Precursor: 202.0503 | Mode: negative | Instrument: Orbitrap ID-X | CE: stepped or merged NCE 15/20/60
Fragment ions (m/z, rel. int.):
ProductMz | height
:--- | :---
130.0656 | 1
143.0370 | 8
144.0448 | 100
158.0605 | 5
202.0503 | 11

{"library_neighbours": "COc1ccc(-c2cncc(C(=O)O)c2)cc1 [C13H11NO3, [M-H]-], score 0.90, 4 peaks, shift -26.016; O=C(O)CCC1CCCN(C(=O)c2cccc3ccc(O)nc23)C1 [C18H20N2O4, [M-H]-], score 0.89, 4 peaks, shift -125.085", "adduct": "[M-H]-", "formula": "C11H9NO3", "class": "Organoheterocyclic compounds / Quinolines and derivatives", "smiles": "COc1cc(C(=O)O)c2ccccc2n1"}
